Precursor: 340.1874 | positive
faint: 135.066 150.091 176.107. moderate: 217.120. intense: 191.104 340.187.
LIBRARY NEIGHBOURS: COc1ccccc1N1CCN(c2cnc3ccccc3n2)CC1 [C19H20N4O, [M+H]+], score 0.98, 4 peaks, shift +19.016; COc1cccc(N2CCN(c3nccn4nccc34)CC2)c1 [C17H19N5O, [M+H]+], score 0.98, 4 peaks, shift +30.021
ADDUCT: [M+H]+
NEUTRAL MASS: 339.1808
FORMULA: C17H21N7O
SMILES: CCn1nnc2c(N3CCN(c4ccccc4OC)CC3)ncnc21
INSTRUMENT: Orbitrap ID-X
COLLISION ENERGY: 20% (normalized)
